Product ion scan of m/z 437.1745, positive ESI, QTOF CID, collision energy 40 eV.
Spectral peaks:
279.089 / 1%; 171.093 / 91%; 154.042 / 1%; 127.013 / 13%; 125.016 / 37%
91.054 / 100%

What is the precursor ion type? [M+H]+. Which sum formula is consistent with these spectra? C24H25ClN4O2. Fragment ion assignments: 171.093 C11H11N2+; 125.016 C7H6Cl+; 91.054 C7H7+. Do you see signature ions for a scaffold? 125.016 = chlorobenzyl, 91.054 = benzyl/tropylium. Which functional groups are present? amide, lactam, benzene ring, pyrazole, aryl chloride. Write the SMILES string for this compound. c1ccc(CN2CC(C(=O)N(C)Cc3cnn(Cc4ccccc4)c3)CC2=O)c(Cl)c1.
